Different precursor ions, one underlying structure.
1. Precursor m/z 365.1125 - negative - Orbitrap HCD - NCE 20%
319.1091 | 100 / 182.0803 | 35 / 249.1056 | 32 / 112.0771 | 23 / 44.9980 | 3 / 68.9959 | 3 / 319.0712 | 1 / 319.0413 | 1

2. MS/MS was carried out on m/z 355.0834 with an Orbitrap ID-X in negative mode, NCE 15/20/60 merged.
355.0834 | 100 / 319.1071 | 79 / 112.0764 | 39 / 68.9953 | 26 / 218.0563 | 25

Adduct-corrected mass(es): 320.1143 from 365.1125 as [M+HCOO]-; 320.1140 from 355.0834 as [M+Cl]-.
FORMULA	C14H16F4N2O2
FRAGMENTS	from the [M+HCOO]- precursor, 319.1091 C14H15F4N2O2-; 182.0803 C7H11F3NO-; 112.0771 C6H10NO-
SMILES	c1c(F)cccc1NC(=O)N1CCC(C(O)C(F)(F)F)CC1
